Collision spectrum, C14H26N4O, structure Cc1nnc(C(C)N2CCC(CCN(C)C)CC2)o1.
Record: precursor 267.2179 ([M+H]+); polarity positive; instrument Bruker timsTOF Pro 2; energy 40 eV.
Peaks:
# high
110.097 [C7H12N+]; 138.128 [C9H16N+]
# mid
84.082 [C5H10N+]; 112.112 [C7H14N+]; 140.144 [C9H18N+]; 183.186 [C11H23N2+]
# low
67.056 [C5H7+]
Collision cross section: 159.5
